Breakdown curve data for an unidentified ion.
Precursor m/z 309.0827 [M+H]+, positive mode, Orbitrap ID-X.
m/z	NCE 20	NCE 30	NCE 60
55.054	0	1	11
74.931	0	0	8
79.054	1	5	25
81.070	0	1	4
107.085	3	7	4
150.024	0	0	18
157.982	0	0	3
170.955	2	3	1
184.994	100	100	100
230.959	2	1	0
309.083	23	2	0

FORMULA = C15H17ClN2OS
SMILES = O=C(CCC1CCCC1)Nc1nc2ccc(Cl)cc2s1
